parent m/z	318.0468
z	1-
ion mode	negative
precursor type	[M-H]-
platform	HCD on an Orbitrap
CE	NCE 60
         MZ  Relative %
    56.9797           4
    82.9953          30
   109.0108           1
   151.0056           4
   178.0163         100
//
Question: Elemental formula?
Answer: C15H14ClN3OS
Question: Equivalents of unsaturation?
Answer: 10
Question: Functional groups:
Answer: alcohol, benzene ring, thiophene, pyrimidine, aryl chloride
Question: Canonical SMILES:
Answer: c1(NCCC(O)c2ccsc2)ncnc2ccc(Cl)cc12
